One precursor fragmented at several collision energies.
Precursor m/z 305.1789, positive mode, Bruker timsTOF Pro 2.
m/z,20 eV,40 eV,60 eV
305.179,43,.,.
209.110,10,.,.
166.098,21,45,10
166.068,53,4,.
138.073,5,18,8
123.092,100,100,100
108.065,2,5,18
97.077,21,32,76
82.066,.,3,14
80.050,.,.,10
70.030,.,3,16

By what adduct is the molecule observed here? [M+H]+. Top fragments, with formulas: 209.110 C8H15F2N2O2+, 166.068 C6H10F2NO2+, 138.073 C5H10F2NO+, 123.092 C7H11N2+, 97.077 C5H9N2+, 70.030 C3H4NO+. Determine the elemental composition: C13H22F2N4O2. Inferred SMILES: C(COC)N(CC(F)F)C(=O)NC(C)c1cn(C)nc1C.
